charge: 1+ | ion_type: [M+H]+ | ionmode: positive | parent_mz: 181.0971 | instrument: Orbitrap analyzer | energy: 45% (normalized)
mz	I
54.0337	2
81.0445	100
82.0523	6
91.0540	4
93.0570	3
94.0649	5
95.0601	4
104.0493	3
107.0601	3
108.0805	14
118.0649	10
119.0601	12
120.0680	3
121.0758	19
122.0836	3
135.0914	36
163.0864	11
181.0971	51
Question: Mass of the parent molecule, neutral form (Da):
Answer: 180.0899
Question: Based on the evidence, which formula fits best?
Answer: C9H12N2O2
Question: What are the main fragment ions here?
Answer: 163.0864 C9H11N2O+, 135.0914 C8H11N2+, 121.0758 C7H9N2+, 119.0601 C7H7N2+, 118.0649 C8H8N+, 94.0649 C6H8N+, 82.0523 C4H6N2+, 81.0445 C4H5N2+
Question: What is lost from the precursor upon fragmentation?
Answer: H2O (water) to 163.0864; CH2O2 (formic acid (or H2O + CO)) to 135.0914; C2H4O2 (acetic acid) to 121.0758
Question: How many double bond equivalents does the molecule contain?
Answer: 5
Question: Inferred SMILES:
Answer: O=C(O)CC1CCn2cncc2C1
